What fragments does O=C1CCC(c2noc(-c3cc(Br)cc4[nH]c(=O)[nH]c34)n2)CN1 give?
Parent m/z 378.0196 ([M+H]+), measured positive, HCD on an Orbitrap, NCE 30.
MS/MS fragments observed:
# m/z (Th)	height
378.0187	8
256.9553	100
238.9449	97
140.0815	51
123.0549	4
